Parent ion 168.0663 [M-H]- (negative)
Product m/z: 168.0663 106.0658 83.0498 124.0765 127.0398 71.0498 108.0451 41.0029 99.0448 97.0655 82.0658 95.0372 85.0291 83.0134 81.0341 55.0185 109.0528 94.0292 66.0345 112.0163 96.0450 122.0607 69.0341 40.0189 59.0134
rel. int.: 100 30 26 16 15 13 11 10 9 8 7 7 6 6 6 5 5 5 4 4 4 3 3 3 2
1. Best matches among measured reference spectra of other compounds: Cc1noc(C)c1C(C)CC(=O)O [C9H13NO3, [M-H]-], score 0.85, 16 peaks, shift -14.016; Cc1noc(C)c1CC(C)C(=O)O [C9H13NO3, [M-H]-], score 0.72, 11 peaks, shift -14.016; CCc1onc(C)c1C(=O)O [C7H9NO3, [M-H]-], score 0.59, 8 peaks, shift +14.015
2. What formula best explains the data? C8H11NO3
3. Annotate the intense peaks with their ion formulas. 124.0765 C7H10NO-, 108.0451 C6H6NO-, 106.0658 C7H8N-
4. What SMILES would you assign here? Cc1noc(C)c1CCC(=O)O
5. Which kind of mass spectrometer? Orbitrap ID-X
6. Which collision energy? merged NCE 20/30/60
